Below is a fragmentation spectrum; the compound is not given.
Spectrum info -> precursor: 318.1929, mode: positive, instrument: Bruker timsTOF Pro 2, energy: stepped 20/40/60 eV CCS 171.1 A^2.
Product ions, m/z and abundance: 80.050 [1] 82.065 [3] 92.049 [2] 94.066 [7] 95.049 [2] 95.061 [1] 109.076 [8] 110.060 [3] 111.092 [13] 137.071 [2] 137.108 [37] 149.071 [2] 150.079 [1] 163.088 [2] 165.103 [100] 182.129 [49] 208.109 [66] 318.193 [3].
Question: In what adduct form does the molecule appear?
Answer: [M+H]+
Question: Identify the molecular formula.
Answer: C16H23N5O2
Question: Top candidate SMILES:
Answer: CCc1n[nH]c(=O)c(CNC(=O)NCCn2cccc2)c1CC
